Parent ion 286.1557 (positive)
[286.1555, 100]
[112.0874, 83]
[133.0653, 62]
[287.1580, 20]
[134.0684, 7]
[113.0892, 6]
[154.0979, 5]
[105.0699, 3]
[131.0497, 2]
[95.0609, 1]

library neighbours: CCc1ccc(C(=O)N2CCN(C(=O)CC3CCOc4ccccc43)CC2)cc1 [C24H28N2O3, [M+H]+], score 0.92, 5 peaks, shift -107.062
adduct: [M+H]+
candidate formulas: C9H19N9S (0.0 ppm), C16H19N3O2 (+2.4 ppm), C13H23ClF3N (+4.6 ppm), C8H24ClN7S (-6.4 ppm), C11H19F4N3O (+7.0 ppm); 20 CHNOPSFCl formulas within 10 ppm
formula: C16H19N3O2
rdbe: 9
groups: amide, benzene ring, pyrazole
smiles: CCn1cc(NC(=O)CC2CCOc3ccccc32)cn1
name: 2-(3,4-dihydro-2H-1-benzopyran-4-yl)-N-(1-ethyl-1H-pyrazol-4-yl)acetamide
instrument: Bruker timsTOF Pro 2
collision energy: 20 eV
ccs: 168.3
